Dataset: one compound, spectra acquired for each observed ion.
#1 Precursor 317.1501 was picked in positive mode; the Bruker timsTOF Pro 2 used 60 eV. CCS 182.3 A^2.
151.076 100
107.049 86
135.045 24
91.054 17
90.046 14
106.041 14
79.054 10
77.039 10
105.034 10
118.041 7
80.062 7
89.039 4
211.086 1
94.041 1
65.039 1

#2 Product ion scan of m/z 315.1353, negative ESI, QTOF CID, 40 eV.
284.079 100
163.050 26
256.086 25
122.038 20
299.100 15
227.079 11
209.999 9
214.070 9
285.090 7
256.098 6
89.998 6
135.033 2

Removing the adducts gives 316.1428 from 317.1501 as [M+H]+; 316.1426 from 315.1353 as [M-H]-.
Formula	C17H20N2O4
Fragments	from the [M-H]- precursor, 285.090 C15H13N2O4-, 284.079 C15H12N2O4-, 256.086 C14H12N2O3-, 163.050 C8H7N2O2-, 122.038 C7H6O2-
Name	ethyl 5-{[(3,4-dimethoxyphenyl)methyl]amino}pyridine-2-carboxylate
Smiles	CCOC(=O)c1ccc(NCc2ccc(OC)c(OC)c2)cn1
